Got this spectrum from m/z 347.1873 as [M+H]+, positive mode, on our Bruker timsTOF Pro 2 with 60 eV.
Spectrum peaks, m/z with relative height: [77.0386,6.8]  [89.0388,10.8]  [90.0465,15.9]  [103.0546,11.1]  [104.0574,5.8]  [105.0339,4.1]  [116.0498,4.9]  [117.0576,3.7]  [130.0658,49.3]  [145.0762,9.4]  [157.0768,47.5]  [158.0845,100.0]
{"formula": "C21H22N4O", "smiles": "O=C(c1ccccc1)N1CCN(Cc2ccc(-n3ccnc3)cc2)CC1"}
